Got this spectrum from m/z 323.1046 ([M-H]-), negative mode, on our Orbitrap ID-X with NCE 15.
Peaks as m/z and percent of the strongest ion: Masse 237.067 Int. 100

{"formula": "C18H16N2O4", "fragments": "237.067 C14H9N2O2-", "rdbe": "12", "smiles": "CC(C)(Oc1cc2c(cc1-c1cncc(C#N)c1)CCO2)C(=O)O"}
